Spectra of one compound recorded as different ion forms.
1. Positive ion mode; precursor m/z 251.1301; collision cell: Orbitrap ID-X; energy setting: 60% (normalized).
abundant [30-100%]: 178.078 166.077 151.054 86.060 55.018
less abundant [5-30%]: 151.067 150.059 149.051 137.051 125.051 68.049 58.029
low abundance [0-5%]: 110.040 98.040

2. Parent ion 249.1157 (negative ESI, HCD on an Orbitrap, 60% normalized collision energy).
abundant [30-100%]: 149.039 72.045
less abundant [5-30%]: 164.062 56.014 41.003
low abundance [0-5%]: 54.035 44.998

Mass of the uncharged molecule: 250.1228 from 251.1301 as [M+H]+, 250.1230 from 249.1157 as [M-H]-.
Q: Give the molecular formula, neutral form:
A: C12H15FN4O
Q: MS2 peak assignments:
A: from the [M+H]+ precursor, 178.078 C9H9FN3+, 166.077 C8H9FN3+, 137.051 C7H6FN2+, 86.060 C4H8NO+, 55.018 C3H3O+
Q: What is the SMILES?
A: CNC(=O)CCNc1nc2ccc(F)cc2n1C
